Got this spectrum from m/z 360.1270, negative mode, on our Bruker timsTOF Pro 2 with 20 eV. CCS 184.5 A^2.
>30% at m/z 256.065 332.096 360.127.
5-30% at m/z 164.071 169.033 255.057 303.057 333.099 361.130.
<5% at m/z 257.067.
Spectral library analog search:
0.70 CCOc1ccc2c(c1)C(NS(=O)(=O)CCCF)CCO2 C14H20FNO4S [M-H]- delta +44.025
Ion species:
[M-H]-
What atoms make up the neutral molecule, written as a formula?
C19H23NO4S
Q: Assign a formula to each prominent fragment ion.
332.096 C17H18NO4S-; 303.057 C15H13NO4S-; 256.065 C11H14NO4S-; 255.057 C11H13NO4S-; 169.033 C8H9O2S-; 164.071 C9H10NO2-
What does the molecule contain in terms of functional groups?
sulfonamide; benzene ring
Library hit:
N-(6-ethoxy-3,4-dihydro-2H-1-benzopyran-4-yl)-1-(2-methylphenyl)methanesulfonamide
Structural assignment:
CCOc1ccc2c(c1)C(NS(=O)(=O)Cc1ccccc1C)CCO2
